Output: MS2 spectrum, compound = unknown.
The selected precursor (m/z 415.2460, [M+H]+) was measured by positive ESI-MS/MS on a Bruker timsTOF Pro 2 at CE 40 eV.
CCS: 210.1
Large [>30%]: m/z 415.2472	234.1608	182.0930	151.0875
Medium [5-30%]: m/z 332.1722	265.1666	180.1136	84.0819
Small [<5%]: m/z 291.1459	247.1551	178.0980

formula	C21H30N6O3
smiles	CC(C)(C)c1cc(C(=O)N2CCCC(n3ncc(N4CCC(O)C4)cc3=O)C2)[nH]n1
